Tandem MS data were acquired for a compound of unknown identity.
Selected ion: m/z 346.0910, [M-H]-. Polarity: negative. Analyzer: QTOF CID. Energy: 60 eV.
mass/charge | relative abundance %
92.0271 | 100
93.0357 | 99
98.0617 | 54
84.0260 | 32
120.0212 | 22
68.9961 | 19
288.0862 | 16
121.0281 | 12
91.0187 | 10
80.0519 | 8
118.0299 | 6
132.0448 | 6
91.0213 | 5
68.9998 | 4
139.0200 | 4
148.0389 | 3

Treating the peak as [M-H]- leaves a neutral of 346.0910 + 1.0073 = 347.0983 Da.
87 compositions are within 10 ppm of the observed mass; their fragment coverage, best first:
C15H16F3NO5 +0.6 ppm, 100%
C16H17F4NOS +4.5 ppm, 99%
C13H18F5NO2S +1.3 ppm, 98%
C9H17F3N5O4P +3.6 ppm, 98%
C8H16F3N7O3S -1.3 ppm, 97%
best_formula=C15H16F3NO5 ppm_error=+0.6 rdbe=7
Candidate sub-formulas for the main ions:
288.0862 C13H13F3NO3-, loss of C2H2O2
120.0212 C7H4O2-, loss of C8H11F3NO3
98.0617 C5H8NO-, loss of C10H7F3O4
92.0271 C6H4O-, loss of C9H11F3NO4
68.9961 CF3-, loss of C14H15NO5
Substructures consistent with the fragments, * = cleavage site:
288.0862 *Oc1ccc(C(=O)N2CC(C)OC(C(F)(F)F)C2)cc1
120.0212 *Oc1ccc(C(*)=O)cc1
98.0617 *C1CN(*)CC(C)O1
92.0271 *Oc1ccc(*)cc1
The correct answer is 2-{4-[2-methyl-6-(trifluoromethyl)morpholine-4-carbonyl]phenoxy}acetic acid, C15H16F3NO5, SMILES CC1CN(C(=O)c2ccc(OCC(=O)O)cc2)CC(C(F)(F)F)O1.
